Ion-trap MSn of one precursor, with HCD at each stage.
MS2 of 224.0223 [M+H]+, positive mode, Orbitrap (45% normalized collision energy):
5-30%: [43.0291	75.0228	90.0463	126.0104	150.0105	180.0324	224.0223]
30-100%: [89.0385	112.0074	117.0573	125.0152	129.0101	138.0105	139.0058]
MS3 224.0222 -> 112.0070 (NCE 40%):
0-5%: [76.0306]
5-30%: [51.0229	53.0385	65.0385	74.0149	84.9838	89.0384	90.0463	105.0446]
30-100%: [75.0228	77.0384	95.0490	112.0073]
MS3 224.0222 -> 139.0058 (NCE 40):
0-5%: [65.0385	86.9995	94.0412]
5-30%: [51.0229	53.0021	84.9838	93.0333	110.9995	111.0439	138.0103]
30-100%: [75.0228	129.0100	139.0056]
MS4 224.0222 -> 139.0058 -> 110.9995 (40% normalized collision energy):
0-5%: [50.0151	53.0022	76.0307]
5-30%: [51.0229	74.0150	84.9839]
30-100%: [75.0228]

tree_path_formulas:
C9H7ClN3O2+ -(C3H2N3O2)-> C6H5Cl+
Formula: C9H6ClN3O2
Smiles: O=C(O)c1cnnn1-c1ccccc1Cl
